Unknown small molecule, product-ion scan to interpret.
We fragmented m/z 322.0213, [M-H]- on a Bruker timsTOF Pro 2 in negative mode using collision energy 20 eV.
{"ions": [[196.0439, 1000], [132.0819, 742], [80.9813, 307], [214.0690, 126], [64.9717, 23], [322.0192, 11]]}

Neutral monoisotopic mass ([M-H]-): 322.0213 + 1.0073 = 323.0286 Da
Mass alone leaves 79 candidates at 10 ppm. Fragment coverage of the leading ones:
C14H13NO4S2 -0.1 ppm, 100%
C8H12F3NO7S -0.3 ppm, 100%
C11H11F2NO6S +3.3 ppm, 100%
Result: C14H13NO4S2 (-0.1 ppm, RDBE 9). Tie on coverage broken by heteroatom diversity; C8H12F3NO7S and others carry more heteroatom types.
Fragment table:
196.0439 C9H10NO2S-, loss of C5H2O2S
132.0819 C9H10N-, loss of C5H2O4S2
80.9813 C4HS-, loss of C10H11NO4S
Identified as CC1CN(S(=O)(=O)c2cc(C(=O)O)cs2)c2ccccc21 (molecular formula C14H13NO4S2).
Note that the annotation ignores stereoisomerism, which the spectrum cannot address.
